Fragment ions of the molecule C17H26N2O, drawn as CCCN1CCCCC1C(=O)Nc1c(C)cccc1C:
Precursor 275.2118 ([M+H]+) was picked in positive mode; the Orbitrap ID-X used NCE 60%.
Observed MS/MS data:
56.049; 0.05 <C3H6N+> / 84.081; 0.23 <C5H10N+> / 98.096; 0.08 <C6H12N+> / 126.128; 1.00 <C8H16N+>
